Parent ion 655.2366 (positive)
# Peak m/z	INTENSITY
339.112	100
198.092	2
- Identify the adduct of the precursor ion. [2M+Na]+
- Formula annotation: C17H17FN2O3
- Fragmentation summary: 339.112 C17H17FN2NaO3+
- Anyone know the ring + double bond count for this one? 10
- Please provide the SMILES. CN(CC(=O)NC1CC1)C(=O)c1ccc(-c2ccccc2F)o1
- Known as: N-cyclopropyl-2-{1-[5-(2-fluorophenyl)furan-2-yl]-N-methylformamido}acetamide
- Which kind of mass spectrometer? Bruker timsTOF Pro 2
- CE: 60 eV
- Collision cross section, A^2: 249.8
